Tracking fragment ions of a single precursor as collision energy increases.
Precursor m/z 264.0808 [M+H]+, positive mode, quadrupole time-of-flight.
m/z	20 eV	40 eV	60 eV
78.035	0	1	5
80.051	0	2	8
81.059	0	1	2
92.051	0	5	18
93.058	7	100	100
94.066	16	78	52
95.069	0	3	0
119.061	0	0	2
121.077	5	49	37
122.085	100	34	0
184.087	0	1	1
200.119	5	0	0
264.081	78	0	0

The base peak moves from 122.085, C7H10N2+, at the lowest energy to 93.058, C6H7N+, at the highest.
FORMULA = C12H13N3O2S
SMILES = c1(N(C)S(=O)(=O)c2cccnc2)cccc(C)n1
